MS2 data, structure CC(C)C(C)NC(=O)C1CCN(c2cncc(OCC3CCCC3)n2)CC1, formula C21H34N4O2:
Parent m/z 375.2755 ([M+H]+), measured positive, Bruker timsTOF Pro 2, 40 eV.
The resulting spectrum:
S (above 30% of base peak)	293.1979 [C15H25N4O2+] 206.0932 [C10H12N3O2+] 178.0981 [C9H12N3O+] 124.0511 [C5H6N3O+]
W (below 5%)	375.2758 [C21H35N4O2+] 223.1189 [C10H15N4O2+] 205.1086 [C10H13N4O+] 188.0819 [C10H10N3O+] 150.0666 [C7H8N3O+] 88.1127 [C5H14N+] 82.0656 [C5H8N+]
